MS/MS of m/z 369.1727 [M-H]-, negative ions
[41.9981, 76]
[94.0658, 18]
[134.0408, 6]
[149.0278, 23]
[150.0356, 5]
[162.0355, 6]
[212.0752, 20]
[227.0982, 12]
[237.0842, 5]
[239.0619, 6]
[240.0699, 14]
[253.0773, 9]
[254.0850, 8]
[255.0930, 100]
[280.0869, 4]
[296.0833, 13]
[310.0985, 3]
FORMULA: C20H23FN4O2
NAME: N-Desethyl Sunitinib
SMILES: N(CC)CCNC(=O)c1c(C)[nH]c(C=C2C(=O)Nc3ccc(F)cc32)c1C
INSTRUMENT: Orbitrap ID-X
COLLISION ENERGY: NCE 60
